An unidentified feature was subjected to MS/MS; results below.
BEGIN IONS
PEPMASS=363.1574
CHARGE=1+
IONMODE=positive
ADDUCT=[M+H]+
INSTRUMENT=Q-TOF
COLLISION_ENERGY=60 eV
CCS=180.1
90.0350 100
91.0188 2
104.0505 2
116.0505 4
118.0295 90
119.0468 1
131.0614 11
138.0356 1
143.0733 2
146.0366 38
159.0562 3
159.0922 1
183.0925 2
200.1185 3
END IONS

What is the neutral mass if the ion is [M+H]+? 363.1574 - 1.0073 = 362.1501 Da.
Got 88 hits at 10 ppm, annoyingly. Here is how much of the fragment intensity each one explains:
C16H19FN6O3 -0.4 ppm, 100%
C17H23N4O3P -1.8 ppm, 100%
C19H18N6O2 +2.8 ppm, 100%
Fragment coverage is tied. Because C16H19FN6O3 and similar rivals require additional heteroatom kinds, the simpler C19H18N6O2 is chosen (+2.8 ppm; RDBE 14).
Fragment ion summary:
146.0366 C7H4N3O+, loss of C12H15N3O
131.0614 C8H7N2+, loss of C11H12N4O2
118.0295 C7H4NO+, loss of C12H15N5O
116.0505 C8H6N+, loss of C11H13N5O2
90.0350 C6H4N+, loss of C13H15N5O2
Taken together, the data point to N#CCc1ccc(NC(=O)CCCNC(=O)c2ccc3[nH]nnc3c2)cc1 (C19H18N6O2).
